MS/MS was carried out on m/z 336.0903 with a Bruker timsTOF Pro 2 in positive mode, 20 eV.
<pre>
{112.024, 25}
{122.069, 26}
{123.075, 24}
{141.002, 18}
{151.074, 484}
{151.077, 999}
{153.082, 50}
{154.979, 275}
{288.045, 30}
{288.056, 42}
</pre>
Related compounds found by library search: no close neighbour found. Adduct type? [M+H]+. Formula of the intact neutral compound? C16H17NO5S. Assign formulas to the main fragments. 154.979 C6H3O3S+, 151.074 C9H11O2+. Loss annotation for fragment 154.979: C10H15NO2. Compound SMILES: C(c1ccc(OC)cc1OC)N(C)C(=O)c1ccc(C(=O)O)s1. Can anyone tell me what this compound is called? 5-{[(2,4-dimethoxyphenyl)methyl](methyl)carbamoyl}thiophene-2-carboxylic acid.
